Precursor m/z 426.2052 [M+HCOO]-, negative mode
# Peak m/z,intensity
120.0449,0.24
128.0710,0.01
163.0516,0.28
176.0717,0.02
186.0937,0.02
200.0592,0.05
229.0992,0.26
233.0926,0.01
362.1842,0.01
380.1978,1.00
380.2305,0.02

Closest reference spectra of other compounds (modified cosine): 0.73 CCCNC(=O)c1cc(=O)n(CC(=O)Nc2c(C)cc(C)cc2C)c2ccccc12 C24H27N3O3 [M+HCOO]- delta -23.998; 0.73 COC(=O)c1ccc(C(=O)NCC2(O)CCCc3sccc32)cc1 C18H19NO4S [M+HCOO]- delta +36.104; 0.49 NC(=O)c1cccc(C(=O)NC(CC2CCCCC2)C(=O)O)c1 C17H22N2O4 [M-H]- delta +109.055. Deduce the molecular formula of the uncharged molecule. C22H27N3O3. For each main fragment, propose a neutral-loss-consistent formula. 380.1978 C22H26N3O3-; 229.0992 C13H13N2O2-; 163.0516 C8H7N2O2-. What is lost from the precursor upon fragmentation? CH2O2 (formic acid from the adduct) to 380.1978. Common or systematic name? N1-[1-(4-benzylmorpholin-2-yl)propyl]benzene-1,3-dicarboxamide. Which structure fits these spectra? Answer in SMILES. CCC(NC(=O)c1cccc(C(N)=O)c1)C1CN(Cc2ccccc2)CCO1. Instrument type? Bruker timsTOF Pro 2. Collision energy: 40 eV. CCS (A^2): 202.0.
